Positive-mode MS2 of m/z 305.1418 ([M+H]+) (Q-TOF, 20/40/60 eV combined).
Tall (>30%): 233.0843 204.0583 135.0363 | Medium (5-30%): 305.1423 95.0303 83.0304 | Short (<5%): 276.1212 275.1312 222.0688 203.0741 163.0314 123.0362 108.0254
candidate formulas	C13H22FN2O3P (-2.2 ppm), C15H17FN4O2 (+3.2 ppm), C10H17F5N4O (+7.5 ppm); 34 CHNOPSFCl formulas within 10 ppm
formula	C15H17FN4O2
fragments	275.1312 C14H16FN4O+; 233.0843 C11H10FN4O+; 204.0583 C10H7FN3O+; 95.0303 C6H4F+
smiles	Cc1nc(C(=O)N2COCC2(C)C)nn1-c1ccc(F)cc1
